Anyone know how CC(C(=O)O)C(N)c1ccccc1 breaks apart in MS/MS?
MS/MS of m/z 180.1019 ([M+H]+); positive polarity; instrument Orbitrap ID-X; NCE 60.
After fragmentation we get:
79.054, 100
91.054, 34
95.049, 11
107.049, 10
77.039, 4
115.055, 3
65.039, 3
57.034, 2
